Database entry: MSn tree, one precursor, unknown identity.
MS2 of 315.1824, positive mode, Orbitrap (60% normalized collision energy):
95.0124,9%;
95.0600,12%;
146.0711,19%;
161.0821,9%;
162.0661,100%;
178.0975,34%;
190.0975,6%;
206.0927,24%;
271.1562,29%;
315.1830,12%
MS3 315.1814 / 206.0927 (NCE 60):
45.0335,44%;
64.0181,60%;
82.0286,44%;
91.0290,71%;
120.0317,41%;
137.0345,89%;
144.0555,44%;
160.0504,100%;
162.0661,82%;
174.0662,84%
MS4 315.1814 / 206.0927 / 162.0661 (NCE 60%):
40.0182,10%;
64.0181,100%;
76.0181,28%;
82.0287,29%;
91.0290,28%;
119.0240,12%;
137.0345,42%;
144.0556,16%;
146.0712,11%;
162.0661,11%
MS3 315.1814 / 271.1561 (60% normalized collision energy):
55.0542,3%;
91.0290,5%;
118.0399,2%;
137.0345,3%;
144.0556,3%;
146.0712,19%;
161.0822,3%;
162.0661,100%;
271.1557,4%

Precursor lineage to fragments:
C17H23N4O2+, minus C2H4O gives C15H19N4O+
So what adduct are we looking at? [M+H]+. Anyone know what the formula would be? C17H22N4O2. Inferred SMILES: c1cc(-c2noc(C3CCCCC3)n2)cc(N2CCOCC2)n1. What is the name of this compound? 4-[4-(5-CYCLOHEXYL-1,2,4-OXADIAZOL-3-YL)PYRIDIN-2-YL]MORPHOLINE.
